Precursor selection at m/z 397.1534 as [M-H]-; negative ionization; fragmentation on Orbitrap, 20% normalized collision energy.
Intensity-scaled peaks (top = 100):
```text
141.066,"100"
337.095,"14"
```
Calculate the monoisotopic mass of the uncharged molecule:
398.1608
Suggest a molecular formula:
C19H27ClN2O5
Major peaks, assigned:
337.095 C16H18ClN2O4-, 141.066 C6H9N2O2-
What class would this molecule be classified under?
Hybrid peptides
Structure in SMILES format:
COC(=O)CC(NC(=O)C(NC(=O)OC(C)C)C(C)C)c1ccc(Cl)cc1
Record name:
(S,S)-Valifenalate
